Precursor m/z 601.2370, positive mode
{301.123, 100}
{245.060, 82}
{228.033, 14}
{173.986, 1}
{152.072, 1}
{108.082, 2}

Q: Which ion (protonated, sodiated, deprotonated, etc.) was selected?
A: [2M+H]+
Q: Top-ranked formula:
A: C13H20N2O4S
Q: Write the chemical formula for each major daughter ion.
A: 228.033 C9H10NO4S+
Q: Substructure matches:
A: amide; sulfonamide; pyrrolidine; furan
Q: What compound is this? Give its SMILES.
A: CC(C)(C)NS(=O)(=O)c1ccc(C(=O)N2CCCC2)o1
Q: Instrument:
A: Bruker timsTOF Pro 2
Q: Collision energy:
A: stepped 20/40/60 eV
Q: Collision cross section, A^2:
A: 233.6
